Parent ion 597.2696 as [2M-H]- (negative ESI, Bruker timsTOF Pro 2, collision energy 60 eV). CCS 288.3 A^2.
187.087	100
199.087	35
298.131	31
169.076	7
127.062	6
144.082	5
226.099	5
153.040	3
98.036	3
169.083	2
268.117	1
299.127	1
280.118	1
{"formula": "C15H17N5O2", "fragments": "298.131 C15H16N5O2-; 199.087 C12H11N2O-; 187.087 C11H11N2O-; 169.076 C11H9N2-; 144.082 C10H10N-; 127.062 C4H7N4O-", "groups": "amide; alcohol; benzene ring; indole", "name": "N-{[5-(hydroxymethyl)-4H-1,2,4-triazol-3-yl]methyl}-4,5-dimethyl-1H-indole-2-carboxamide", "smiles": "Cc1ccc2[nH]c(C(=O)NCc3nnc(CO)[nH]3)cc2c1C"}
